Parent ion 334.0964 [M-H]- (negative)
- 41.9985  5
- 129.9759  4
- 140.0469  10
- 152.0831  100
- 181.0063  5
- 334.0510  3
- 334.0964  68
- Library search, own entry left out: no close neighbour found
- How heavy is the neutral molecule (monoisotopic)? 335.1037
- Candidate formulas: C16H18ClN3O3 (0.0 ppm), C9H17F4N5O2S (-0.7 ppm), C8H20Cl2FN7O2 (-0.8 ppm), C11H19Cl2N7O (+2.6 ppm), C10H22FNO8S (-4.0 ppm); 34 CHNOPSFCl formulas within 5 ppm
- Formula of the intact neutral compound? C16H18ClN3O3
- What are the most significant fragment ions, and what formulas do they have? 181.0063 C9H6ClO2-, 152.0831 C7H10N3O-, 41.9985 CNO-
- Top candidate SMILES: Cc1nn(C)c(C)c1C(=O)NC(CC(=O)O)c1cccc(Cl)c1
- Which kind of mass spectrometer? Orbitrap ID-X
- Collision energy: NCE 20%
